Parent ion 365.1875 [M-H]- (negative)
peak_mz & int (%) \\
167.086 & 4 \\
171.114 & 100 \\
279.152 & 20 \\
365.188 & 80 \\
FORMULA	C22H26N2O3
FRAGMENTS	279.152 C18H19N2O-; 171.114 C8H15N2O2-; 167.086 C13H11-
SMILES	CC(CC(=O)O)N1CCN(C(=O)C(c2ccccc2)c2ccccc2)CC1
INSTRUMENT	Bruker timsTOF Pro 2
COLLISION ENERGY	20 eV
CCS	195.2
